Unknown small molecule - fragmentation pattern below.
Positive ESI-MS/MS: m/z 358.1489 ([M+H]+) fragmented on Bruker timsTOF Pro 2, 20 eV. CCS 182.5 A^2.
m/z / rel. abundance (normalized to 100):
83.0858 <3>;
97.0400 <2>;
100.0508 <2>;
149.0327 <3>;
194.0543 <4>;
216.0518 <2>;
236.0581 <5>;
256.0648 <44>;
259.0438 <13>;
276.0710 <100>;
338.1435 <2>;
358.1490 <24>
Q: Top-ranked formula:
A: C15H18F3N5O2
Q: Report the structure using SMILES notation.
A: N(C(=O)Cc1noc(Cn2ccc(C(F)(F)F)n2)n1)C1CCCCC1
Q: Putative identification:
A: N-cyclohexyl-2-(5-{[3-(trifluoromethyl)-1H-pyrazol-1-yl]methyl}-1,2,4-oxadiazol-3-yl)acetamide
